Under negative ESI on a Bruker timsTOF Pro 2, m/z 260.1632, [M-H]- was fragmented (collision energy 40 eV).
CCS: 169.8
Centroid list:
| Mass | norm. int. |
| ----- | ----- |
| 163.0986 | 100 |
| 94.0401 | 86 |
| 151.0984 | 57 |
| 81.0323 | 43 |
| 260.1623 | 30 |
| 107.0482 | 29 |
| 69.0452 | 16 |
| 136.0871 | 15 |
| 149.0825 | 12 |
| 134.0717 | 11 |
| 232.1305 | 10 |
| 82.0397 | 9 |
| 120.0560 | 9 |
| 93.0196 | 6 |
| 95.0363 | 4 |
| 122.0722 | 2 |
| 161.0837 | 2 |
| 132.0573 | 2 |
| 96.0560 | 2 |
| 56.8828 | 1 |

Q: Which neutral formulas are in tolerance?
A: C12H19N7 (+1.1 ppm), C11H23N3O4 (+6.2 ppm), C16H23NO2 (-9.2 ppm); 6 CHNOPSFCl formulas within 10 ppm
Q: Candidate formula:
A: C12H19N7
Q: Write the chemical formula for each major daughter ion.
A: 163.0986 C8H11N4-, 151.0984 C7H11N4-, 107.0482 C5H5N3-, 94.0401 C4H4N3-, 81.0323 C3H3N3-
Q: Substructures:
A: tertiary amine, piperidine
Q: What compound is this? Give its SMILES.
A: CCn1ncnc1CN1CCCCC1c1nc[nH]n1
Q: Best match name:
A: 1-[(1-ethyl-1H-1,2,4-triazol-5-yl)methyl]-2-(1H-1,2,4-triazol-3-yl)piperidine
